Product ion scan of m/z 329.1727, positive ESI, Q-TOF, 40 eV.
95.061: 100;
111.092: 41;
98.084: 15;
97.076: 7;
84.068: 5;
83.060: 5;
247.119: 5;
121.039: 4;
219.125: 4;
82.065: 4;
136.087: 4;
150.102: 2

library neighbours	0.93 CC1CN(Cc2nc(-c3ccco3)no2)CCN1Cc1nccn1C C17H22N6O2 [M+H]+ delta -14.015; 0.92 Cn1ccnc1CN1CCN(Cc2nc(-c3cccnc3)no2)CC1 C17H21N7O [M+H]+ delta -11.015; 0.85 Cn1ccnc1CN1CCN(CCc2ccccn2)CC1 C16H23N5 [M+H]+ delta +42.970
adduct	[M+H]+
formula	C16H20N6O2
rdbe	10
groups	tertiary amine, piperazine, furan, imidazole
smiles	Cn1ccnc1CN1CCN(Cc2nc(-c3ccco3)no2)CC1
